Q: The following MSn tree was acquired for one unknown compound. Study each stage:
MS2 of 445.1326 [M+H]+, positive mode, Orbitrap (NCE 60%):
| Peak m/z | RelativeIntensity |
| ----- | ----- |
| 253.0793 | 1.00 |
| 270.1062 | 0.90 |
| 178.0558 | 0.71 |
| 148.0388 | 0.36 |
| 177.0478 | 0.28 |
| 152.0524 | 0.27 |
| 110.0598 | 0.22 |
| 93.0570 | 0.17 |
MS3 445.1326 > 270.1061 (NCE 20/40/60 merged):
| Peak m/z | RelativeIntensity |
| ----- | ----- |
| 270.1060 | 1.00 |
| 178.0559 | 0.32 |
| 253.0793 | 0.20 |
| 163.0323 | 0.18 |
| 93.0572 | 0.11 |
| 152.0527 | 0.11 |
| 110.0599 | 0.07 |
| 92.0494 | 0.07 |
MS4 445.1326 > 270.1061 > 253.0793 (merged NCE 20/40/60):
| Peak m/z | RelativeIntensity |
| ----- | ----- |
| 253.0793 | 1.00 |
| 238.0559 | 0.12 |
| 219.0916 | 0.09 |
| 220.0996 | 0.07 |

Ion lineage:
C24H21N4O3S+ -(C9H5NO3)-> C15H16N3S+ -(H3N)-> C15H13N2S+
formula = C24H20N4O3S
smiles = Cc1ccc2sc(N(Cc3ccccn3)C(=O)Cn3c(=O)oc4ccccc43)nc2c1C
